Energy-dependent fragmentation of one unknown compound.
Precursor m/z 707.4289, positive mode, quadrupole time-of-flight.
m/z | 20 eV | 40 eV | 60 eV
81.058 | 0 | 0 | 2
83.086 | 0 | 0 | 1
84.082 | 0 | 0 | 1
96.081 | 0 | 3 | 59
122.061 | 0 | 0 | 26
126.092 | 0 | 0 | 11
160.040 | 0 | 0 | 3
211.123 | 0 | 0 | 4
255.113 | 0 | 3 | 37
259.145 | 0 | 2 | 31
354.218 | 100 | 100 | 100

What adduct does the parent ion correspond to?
[2M+H]+
Identify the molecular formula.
C21H27N3O2
Any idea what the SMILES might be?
Cc1cc(C(=O)N2CCCC(C)C2)ccc1NC(=O)c1ccc(C)n1C
